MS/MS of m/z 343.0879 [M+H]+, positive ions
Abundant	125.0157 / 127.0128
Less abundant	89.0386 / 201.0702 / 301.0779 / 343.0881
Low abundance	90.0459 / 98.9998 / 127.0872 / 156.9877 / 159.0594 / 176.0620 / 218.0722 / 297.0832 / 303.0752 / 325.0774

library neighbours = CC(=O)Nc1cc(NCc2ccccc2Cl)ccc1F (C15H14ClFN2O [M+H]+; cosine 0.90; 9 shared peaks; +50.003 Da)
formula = C15H19ClN2O3S
fragments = 301.0779 C13H18ClN2O2S+; 125.0157 C7H6Cl+; 89.0386 C7H5+
neutral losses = C2H2O (ketene) to 301.0779
diagnostic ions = 125.0157 = chlorobenzyl
smiles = CC(=O)N1CCN(C(=O)CS(=O)Cc2ccccc2Cl)CC1
instrument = Bruker timsTOF Pro 2
collision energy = 20/40/60 eV combined
ccs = 170.0
